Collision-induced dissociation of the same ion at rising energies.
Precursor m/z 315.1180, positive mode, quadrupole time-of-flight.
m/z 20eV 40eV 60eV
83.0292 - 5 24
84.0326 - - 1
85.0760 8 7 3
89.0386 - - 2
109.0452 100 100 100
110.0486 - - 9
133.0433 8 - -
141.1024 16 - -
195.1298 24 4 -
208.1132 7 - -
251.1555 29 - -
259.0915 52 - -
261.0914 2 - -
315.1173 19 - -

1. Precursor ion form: [M+H]+
2. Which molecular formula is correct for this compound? C14H19FN2O3S
3. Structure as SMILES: CCC(=O)N1CCN(S(=O)(=O)Cc2cccc(F)c2)CC1
